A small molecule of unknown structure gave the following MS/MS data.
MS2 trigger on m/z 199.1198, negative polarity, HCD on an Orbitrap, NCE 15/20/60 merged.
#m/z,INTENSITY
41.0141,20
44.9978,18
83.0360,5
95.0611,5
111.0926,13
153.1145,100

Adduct [M+HCOO]- -> M = 199.1198 - 44.9982 = 154.1216 Da
Just C7H14N4 matches inside 5 ppm; mass error -1.6 ppm, RDBE 3.
Product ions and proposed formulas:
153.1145 C7H13N4-, loss of formic acid from the adduct (CH2O2)
111.0926 C6H11N2-, loss of C2H4N2O2
95.0611 C5H7N2-, loss of C3H8N2O2
83.0360 C2H3N4-, loss of C6H12O2
41.0141 CHN2-, loss of C7H14N2O2
Structural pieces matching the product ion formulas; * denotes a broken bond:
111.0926 *C(N)=NC(C)(C)CC
83.0360 *N=C(N)NC#N
Which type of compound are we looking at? Organonitrogen compounds / Guanidines
Identity: Guancydine, C7H14N4, structure CCC(C)(C)N=C(N)NC#N.
